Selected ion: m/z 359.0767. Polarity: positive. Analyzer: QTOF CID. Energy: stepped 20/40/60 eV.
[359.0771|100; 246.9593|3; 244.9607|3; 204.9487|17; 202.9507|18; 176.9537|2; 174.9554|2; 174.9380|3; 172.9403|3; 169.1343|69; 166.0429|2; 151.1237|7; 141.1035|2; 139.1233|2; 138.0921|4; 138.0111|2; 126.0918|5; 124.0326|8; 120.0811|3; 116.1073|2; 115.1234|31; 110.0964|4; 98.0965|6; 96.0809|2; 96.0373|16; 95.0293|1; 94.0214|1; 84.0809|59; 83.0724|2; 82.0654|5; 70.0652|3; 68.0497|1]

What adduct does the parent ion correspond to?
[M+H]+
Elemental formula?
C15H20BrFN2O2
Main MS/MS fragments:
202.9507 C7H5BrFO+, 169.1343 C9H17N2O+, 115.1234 C6H15N2+, 96.0373 C6H5F+, 84.0809 C5H10N+
Give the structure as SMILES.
CNCC1CCN(C(=O)CCOc2ccc(Br)cc2F)C1
